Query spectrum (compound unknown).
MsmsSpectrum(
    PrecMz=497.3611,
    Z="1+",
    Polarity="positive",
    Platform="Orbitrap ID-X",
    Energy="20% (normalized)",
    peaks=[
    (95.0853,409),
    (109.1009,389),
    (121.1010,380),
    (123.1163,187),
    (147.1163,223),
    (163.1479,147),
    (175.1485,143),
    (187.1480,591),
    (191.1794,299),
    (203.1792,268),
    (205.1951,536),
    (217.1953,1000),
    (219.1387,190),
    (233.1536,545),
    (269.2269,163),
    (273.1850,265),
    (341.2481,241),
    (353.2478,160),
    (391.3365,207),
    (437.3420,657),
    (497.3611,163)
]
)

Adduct [M+H-H2O]+ -> M = 497.3611 + 17.0033 = 514.3644 Da
Considering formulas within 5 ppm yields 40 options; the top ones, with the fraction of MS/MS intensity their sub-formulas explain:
C25H47FN6O4 +0.2 ppm, 98%
C26H51N4O4P -0.8 ppm, 94%
C28H46N6O3 +2.4 ppm, 97%
C32H50O5 -2.8 ppm, 100%
C25H50N6O3S -4.1 ppm, 98%
Parsimony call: C32H50O5 (-2.8 ppm, RDBE 8) beats C25H47FN6O4, which covers the fragments equally but needs more heteroatom kinds.
Fragment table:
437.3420 C30H45O2+, loss of acetic acid (C2H4O2)
233.1536 C15H21O2+, loss of C17H28O2
217.1953 C16H25+, loss of C16H24O4
205.1951 C15H25+, loss of C17H24O4
187.1480 C14H19+, loss of C18H30O4
109.1009 C8H13+, loss of C24H36O4
95.0853 C7H11+, loss of C25H38O4
Portions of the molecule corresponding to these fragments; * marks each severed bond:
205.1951 *C=C1C2C(C)C(C)CCC2(C)CCC1(*)C
Hit: 3-O-acetyl-11-hydroxy-beta-boswellic acid, C32H50O5, CC(=O)OC1CCC2(C)C(CCC3(C)C2C(O)C=C2C4C(C)C(C)CCC4(C)CCC23C)C1(C)C(=O)O
Class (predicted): Lipids and lipid-like molecules / Prenol lipids
